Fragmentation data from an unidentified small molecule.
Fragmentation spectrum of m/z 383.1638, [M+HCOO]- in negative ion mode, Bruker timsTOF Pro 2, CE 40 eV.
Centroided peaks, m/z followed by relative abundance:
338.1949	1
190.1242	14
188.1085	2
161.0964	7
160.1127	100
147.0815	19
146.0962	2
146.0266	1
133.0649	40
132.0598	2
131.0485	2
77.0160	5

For [M+HCOO]- the neutral molecule weighs 383.1638 - 44.9982 = 338.1656.
Mass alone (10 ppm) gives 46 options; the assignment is C17H26N2O3S, error -2.4 ppm, RDBE 6.
Interpreting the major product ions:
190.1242 C12H16NO-, loss of C6H11NO4S
161.0964 C11H13O-, loss of C7H14N2O4S
160.1127 C11H14N-, loss of C7H13NO5S
147.0815 C10H11O-, loss of C8H16N2O4S
133.0649 C9H9O-, loss of C9H18N2O4S
These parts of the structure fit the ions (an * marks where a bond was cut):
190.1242 *N1CCOC(c2ccc(CC)cc2)C1
133.0649 *OC(*)c1ccc(CC)cc1
All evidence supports C17H26N2O3S with the connectivity O=S(C)CC(C)NC(=O)N1CCOC(c2ccc(CC)cc2)C1.
